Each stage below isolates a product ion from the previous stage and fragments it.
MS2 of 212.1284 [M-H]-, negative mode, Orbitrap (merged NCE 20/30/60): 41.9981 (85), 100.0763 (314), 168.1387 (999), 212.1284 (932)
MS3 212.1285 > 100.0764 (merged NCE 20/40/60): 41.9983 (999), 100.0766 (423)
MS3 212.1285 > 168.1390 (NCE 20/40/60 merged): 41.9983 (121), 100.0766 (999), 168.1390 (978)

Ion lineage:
C11H18NO3- -(C6H8O2)-> C5H10NO-
C11H18NO3- -(CO2)-> C10H18NO-
Formula	C11H19NO3
Smiles	CC(C)(C)C(=O)N1CCCC(C(=O)O)C1
